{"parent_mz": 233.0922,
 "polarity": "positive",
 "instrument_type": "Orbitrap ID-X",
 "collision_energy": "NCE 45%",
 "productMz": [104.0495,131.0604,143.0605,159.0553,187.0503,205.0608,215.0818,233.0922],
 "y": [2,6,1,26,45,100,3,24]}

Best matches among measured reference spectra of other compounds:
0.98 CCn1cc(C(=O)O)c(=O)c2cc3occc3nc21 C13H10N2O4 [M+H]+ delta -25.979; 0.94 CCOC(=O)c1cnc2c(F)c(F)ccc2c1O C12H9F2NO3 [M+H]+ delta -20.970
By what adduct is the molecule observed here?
[M+H]+
Molecular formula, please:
C12H12N2O3
Rings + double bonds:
8
Can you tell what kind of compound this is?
Organoheterocyclic compounds > Diazanaphthalenes > Naphthyridines
Compound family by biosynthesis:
Alkaloids; Nicotinic acid alkaloids
Common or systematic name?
nalidixic acid
Which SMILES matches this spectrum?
CCn1cc(C(=O)O)c(=O)c2ccc(C)nc21
Detected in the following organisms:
Phaseolus vulgaris
